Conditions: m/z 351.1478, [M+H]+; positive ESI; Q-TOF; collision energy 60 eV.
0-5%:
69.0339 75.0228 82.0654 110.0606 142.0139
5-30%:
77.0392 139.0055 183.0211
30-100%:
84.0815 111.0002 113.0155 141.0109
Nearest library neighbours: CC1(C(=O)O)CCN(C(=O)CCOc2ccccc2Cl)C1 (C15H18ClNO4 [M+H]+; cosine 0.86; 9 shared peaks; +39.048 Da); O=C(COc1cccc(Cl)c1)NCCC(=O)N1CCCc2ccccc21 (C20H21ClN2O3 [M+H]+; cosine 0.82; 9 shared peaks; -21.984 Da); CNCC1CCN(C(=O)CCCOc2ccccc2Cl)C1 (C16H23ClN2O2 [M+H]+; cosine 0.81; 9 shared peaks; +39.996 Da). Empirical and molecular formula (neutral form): C18H23ClN2O3. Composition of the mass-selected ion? C18H24ClN2O3+. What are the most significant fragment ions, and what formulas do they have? 183.0211 C9H8ClO2+, 141.0109 C7H6ClO+, 113.0155 C6H6Cl+, 111.0002 C6H4Cl+, 84.0815 C5H10N+, 82.0654 C5H8N+, 77.0392 C6H5+, 69.0339 C4H5O+. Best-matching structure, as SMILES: O=C(CCOc1ccc(Cl)cc1)NC1CCN(C(=O)C2CC2)CC1.
